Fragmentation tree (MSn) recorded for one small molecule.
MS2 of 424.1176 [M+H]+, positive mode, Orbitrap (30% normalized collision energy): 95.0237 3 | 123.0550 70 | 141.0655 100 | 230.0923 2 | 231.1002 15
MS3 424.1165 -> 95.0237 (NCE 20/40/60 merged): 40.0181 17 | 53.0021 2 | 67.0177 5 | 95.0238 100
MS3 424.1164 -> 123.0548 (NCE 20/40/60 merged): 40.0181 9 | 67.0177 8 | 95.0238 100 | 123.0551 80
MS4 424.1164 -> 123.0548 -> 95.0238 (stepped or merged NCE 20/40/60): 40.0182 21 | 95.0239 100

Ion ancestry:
C21H19ClN5O3+ -(C17H16ClN3O2)-> C4H3N2O+
C21H19ClN5O3+ -(C15H12ClN3O2)-> C6H7N2O+ -(C2H4)-> C4H3N2O+
formula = C21H18ClN5O3
smiles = O=C(Nc1ccc(OCc2nnc(-c3ccc(Cl)cc3)o2)cc1)c1ccn(CC)n1
name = N-(4-{[5-(4-CHLOROPHENYL)-1,3,4-OXADIAZOL-2-YL]METHOXY}PHENYL)-1-ETHYL-1H-PYRAZOLE-3-CARBOXAMIDE
